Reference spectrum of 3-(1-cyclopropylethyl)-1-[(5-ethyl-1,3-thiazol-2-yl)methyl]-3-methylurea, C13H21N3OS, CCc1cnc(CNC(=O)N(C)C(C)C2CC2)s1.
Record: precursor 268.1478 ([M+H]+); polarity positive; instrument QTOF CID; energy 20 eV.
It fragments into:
| m/z | rel. int. |
|---|---|
| 69.070 | 10 |
| 100.112 | 20 |
| 126.038 | 62 |
| 143.064 | 50 |
| 169.043 | 100 |
| 200.085 | 13 |
| 268.148 | 15 |
CCS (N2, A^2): 165.0
